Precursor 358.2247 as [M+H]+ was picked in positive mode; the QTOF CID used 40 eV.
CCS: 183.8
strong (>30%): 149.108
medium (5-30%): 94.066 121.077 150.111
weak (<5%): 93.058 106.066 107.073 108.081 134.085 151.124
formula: C19H27N5O2
smiles: CCN(C)c1ccc(CN2CCC(C(=O)Nc3cc(C)on3)CC2)cn1
